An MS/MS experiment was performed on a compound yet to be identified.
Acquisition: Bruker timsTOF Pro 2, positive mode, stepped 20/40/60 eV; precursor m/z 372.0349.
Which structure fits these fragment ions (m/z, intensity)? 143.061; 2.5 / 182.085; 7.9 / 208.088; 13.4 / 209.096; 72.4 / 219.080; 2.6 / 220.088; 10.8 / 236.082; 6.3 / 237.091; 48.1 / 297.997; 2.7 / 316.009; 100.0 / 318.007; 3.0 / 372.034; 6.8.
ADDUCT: [M+H]+
NEUTRAL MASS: 371.0269
PRECURSOR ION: C17H15BrN3O2+
FRAGMENTS: 316.009 C14H11BrN3O+; 220.088 C14H10N3+; 208.088 C13H10N3+
FORMULA: C17H14BrN3O2
RDBE: 12
GROUPS: amide, phenol, benzene ring, aryl bromide
SMILES: CCC(=O)Nc1cc(Br)ccc1-c1nc2ccccc2nc1O
